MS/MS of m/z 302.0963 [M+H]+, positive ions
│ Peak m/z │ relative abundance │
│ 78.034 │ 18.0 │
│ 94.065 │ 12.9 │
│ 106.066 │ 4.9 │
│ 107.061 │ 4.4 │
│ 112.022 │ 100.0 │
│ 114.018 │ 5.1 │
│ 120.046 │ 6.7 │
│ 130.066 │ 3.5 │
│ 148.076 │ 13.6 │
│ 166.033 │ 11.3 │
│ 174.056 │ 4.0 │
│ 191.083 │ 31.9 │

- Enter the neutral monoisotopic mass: 301.0885
- Which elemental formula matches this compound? C15H15N3O2S
- Major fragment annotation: 191.083 C10H11N2O2+, 148.076 C9H10NO+, 112.022 C5H6NS+, 94.065 C6H8N+, 78.034 C5H4N+
- Predicted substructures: amide, thioether, benzene ring, pyridine
- Any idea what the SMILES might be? NC(=O)c1ccc(NC(=O)CCSc2ccccn2)cc1
- Which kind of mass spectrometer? Bruker timsTOF Pro 2
- CE: 20/40/60 eV combined
- CCS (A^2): 174.5
